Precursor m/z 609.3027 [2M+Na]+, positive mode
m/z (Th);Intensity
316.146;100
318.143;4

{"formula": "C15H23N3OS", "fragments": "316.146 C15H23N3NaOS+", "instrument": "Bruker timsTOF Pro 2", "collision_energy": "40 eV", "ccs": "241.2"}
